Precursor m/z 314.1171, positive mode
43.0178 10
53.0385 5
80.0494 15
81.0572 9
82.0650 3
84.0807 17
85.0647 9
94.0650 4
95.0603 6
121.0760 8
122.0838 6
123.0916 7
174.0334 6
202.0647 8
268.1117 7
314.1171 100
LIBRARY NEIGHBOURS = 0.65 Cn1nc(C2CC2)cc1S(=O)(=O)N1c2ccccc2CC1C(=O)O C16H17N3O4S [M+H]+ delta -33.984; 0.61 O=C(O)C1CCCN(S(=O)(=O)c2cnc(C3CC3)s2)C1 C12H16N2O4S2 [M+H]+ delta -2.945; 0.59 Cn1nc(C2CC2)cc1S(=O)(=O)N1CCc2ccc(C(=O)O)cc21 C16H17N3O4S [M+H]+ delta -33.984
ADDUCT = [M+H]+
CANDIDATE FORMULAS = C13H19N3O4S (+0.6 ppm), C21H15NO2 (-1.5 ppm), C12H17FN5O2P (-1.8 ppm), C14H15N7S (-3.6 ppm); 23 CHNOPSFCl formulas within 5 ppm
FORMULA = C13H19N3O4S
SMILES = Cn1nc(C2CC2)cc1S(=O)(=O)N1CCCC1(C)C(=O)O
INSTRUMENT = Orbitrap ID-X, MSn scans merged into one pseudo-MS2
COLLISION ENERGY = NCE 15/20/40/60 merged
